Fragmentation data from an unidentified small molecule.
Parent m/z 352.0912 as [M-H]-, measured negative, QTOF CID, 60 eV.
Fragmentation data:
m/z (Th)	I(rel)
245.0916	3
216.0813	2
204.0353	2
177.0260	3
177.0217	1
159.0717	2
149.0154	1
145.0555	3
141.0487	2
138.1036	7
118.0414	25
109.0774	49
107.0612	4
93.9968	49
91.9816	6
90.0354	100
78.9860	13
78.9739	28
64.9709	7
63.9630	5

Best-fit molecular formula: C14H19N5O2S2. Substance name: N-({1-[5-(pyridin-2-yl)-1,3,4-thiadiazol-2-yl]piperidin-3-yl}methyl)methanesulfonamide. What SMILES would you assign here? CS(=O)(=O)NCC1CCCN(c2nnc(-c3ccccn3)s2)C1.
